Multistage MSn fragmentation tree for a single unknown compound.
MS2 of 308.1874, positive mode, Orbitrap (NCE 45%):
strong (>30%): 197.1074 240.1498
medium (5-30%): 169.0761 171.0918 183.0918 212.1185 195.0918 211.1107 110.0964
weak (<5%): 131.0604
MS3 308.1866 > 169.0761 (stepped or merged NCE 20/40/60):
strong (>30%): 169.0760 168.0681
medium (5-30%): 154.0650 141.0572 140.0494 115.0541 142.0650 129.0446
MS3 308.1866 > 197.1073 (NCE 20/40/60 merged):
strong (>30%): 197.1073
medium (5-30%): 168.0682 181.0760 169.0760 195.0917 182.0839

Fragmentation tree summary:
C18H22N5+ -(C7H13N3)-> C11H9N2+
C18H22N5+ -(C5H9N3)-> C13H13N2+
Adduct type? [M+H]+
Best-fit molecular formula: C18H21N5
Structure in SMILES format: c1cnc2nc(C3CCN(CCn4cccn4)CC3)ccc2c1
